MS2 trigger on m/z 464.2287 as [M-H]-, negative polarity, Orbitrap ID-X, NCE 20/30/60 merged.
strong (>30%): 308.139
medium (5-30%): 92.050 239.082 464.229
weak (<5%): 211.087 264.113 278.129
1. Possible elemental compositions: C25H34ClF2N3O (+0.3 ppm), C17H38ClF2N5O3S (+1.7 ppm), C22H35ClF3N3O2 (-2.2 ppm), C25H31N5O4 (-3.5 ppm); 64 CHNOPSFCl formulas within 5 ppm
2. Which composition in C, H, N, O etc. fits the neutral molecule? C25H31N5O4
3. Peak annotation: 308.139 C18H18N3O2-, 278.129 C17H16N3O-, 239.082 C14H11N2O2-, 92.050 C6H6N-
4. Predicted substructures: ketone, tertiary amine, urea, benzene ring, pyridine, morpholine
5. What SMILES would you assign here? O=C(NCCN1CCOCC1)Nc1ccc(C(=O)C=Cc2cccc(N3CCOCC3)n2)cc1
